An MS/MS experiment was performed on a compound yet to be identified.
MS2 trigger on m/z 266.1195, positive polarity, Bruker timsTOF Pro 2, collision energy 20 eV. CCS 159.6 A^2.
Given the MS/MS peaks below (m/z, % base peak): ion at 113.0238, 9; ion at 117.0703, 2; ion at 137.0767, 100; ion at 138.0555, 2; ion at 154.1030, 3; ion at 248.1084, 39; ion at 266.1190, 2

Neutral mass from [M+H]+: 266.1195 - 1.0073 = 265.1122 Da.
At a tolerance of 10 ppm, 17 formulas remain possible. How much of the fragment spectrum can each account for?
C14H16FNO3 +3.0 ppm, 100%
C12H18F3NS +3.8 ppm, 72%
C8H17FN5O2P +6.9 ppm, 94%
C7H13F2N7O2 +8.8 ppm, 69%
We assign C14H16FNO3, which fits the MS/MS peaks best (+3.0 ppm; RDBE = 7).
What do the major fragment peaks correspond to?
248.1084 C14H15FNO2+, loss of water (H2O)
154.1030 C9H13FN+, loss of C5H4O3
137.0767 C9H10F+, loss of C5H7NO3
113.0238 C5H5O3+, loss of C9H12FN
The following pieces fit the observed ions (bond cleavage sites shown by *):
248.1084 *C(=O)C1CC1C(=O)NCCc1ccc(F)cc1C
154.1030 *NCCc1ccc(F)cc1C
137.0767 *CCc1ccc(F)cc1C
113.0238 *C(=O)C1CC1C(=O)O
The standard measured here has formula C14H16FNO3 and structure Cc1cc(F)ccc1CCNC(=O)C1CC1C(=O)O.
